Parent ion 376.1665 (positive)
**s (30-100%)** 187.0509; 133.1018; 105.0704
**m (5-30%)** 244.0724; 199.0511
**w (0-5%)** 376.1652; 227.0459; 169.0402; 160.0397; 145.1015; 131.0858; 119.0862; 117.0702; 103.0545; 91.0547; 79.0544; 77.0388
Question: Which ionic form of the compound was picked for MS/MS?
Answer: [M+H]+
Question: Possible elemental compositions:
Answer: C13H30ClN3O5S (-0.7 ppm), C21H26ClNO3 (-2.4 ppm), C22H21N3O3 (+2.5 ppm), C20H18FN7 (-4.1 ppm); 83 CHNOPSFCl formulas within 10 ppm
Question: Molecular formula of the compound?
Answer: C22H21N3O3
Question: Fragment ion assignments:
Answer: 244.0724 C12H10N3O3+, 199.0511 C11H7N2O2+, 187.0509 C10H7N2O2+, 133.1018 C10H13+, 105.0704 C8H9+
Question: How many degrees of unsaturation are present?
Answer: 14
Question: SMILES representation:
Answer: CCc1ccc(C(C)NC(=O)Cn2cnc3c(oc4ccccc43)c2=O)cc1
Question: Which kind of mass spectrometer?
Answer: Bruker timsTOF Pro 2
Question: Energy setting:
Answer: 40 eV
Question: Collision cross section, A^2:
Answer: 199.9
